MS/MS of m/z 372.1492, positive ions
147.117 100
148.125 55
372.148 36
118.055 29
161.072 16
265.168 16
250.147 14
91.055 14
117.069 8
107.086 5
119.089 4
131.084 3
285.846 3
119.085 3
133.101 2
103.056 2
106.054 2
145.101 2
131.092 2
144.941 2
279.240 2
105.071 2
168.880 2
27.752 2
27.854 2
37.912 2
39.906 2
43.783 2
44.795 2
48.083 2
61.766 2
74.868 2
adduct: [M+H]+
neutral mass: 371.1416
candidate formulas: C26H17N3 (-0.9 ppm), C18H21N5O2S (+0.9 ppm), C20H19F2N3O2 (-7.0 ppm), C11H26N5O5PS (+7.3 ppm), C15H17N9O3 (-9.5 ppm); 81 CHNOPSFCl formulas within 10 ppm
formula: C18H21N5O2S
fragments: 148.125 C11H16+, 147.117 C11H15+, 131.084 C10H11+
smiles: Cc1c(C)c(C)c(S(=O)(=O)Nc2cccc(-c3nnn[nH]3)c2)c(C)c1C
name: 2,3,4,5,6-pentamethyl-N-[3-(1H-1,2,3,4-tetrazol-5-yl)phenyl]benzene-1-sulfonamide
instrument: Bruker timsTOF Pro 2
collision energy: 20/40/60 eV combined
ccs: 201.8
